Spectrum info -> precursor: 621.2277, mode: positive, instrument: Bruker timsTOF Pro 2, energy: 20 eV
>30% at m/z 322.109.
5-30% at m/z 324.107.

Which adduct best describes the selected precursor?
[2M+Na]+
Q: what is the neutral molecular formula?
C14H21NO4S
